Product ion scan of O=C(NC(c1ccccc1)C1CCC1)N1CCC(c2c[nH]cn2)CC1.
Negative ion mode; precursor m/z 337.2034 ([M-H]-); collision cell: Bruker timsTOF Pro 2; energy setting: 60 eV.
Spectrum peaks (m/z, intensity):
MINOR: 131.0623 [C8H7N2-]
MODERATE: 93.0460 [C5H5N2-]; 106.0531 [C6H6N2-]; 107.0613 [C6H7N2-]; 148.0891 [C8H10N3-]
MAJOR: 150.1023 [C8H12N3-]
